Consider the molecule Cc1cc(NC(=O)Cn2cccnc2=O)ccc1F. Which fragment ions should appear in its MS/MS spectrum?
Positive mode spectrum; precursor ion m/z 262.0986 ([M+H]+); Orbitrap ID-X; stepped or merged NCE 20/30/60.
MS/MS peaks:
strong (>30%): 109.0394 137.0343 262.0989
medium (5-30%): 54.0336 69.0081 82.0285 97.0394 100.0390 138.0711
weak (<5%): 56.0493 109.0757 110.0524 111.0602 123.0602 166.0662
